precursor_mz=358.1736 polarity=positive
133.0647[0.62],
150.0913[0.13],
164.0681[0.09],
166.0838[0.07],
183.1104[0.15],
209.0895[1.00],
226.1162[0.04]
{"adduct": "[M+H]+", "candidate_formulas": "C17H22F3N3O2 (-0.2 ppm), C11H24FN5O7 (+1.0 ppm), C12H28FN5O2S2 (-1.5 ppm), C12H20FN9O3 (-2.8 ppm); 28 CHNOPSFCl formulas within 5 ppm", "formula": "C17H22F3N3O2", "fragments": "209.0895 C8H12F3N2O+; 183.1104 C7H14F3N2+; 133.0647 C9H9O+", "rdbe": "7", "smiles": "O=C(NCC1CCN(CC(F)(F)F)C1)NC1c2ccccc2CC1O", "instrument": "Orbitrap ID-X", "collision_energy": "30% (normalized)"}
